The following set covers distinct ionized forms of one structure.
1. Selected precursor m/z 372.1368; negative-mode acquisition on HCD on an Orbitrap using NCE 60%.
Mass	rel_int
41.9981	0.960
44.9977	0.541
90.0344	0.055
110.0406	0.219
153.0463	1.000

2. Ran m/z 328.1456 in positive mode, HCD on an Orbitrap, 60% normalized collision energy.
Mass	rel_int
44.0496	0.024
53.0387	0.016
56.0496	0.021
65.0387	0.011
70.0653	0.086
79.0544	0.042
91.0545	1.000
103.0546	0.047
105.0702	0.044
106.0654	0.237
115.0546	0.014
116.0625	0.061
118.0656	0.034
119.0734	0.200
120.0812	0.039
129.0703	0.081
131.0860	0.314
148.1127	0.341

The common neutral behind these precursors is 327.1386 from 372.1368 as [M+HCOO]-, 327.1383 from 328.1456 as [M+H]+.
{"formula": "C18H18FN3O2", "fragments": "from the [M+HCOO]- precursor, 110.0406 C6H5FN-; 90.0344 C6H4N-; 41.9981 CNO-", "smiles": "NC(=O)c1cc(NC(=O)NC2(Cc3ccccc3)CC2)ccc1F"}
